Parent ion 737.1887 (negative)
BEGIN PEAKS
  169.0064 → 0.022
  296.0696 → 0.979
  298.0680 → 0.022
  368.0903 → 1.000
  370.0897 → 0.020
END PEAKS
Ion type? [2M-H]-
Which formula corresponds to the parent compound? C17H20ClNO6
Precursor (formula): C34H39Cl2N2O12-
MS2 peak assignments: 368.0903 C17H19ClNO6-, 296.0696 C14H15ClNO4-
Canonical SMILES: O=C(O)CCN(C(=O)c1cc(Cl)c2c(c1)OCCO2)C1CCOCC1
Instrument: Bruker timsTOF Pro 2
Collision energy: 20/40/60 eV combined
CCS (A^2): 258.6
